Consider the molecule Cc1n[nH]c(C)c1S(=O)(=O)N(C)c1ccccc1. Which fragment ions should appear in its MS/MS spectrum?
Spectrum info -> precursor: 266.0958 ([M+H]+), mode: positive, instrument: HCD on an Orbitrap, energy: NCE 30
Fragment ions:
96.0682, 57 | 97.0760, 7 | 106.0652, 23 | 107.0730, 100 | 108.0808, 33 | 159.0224, 14 | 161.0381, 10 | 266.0959, 42
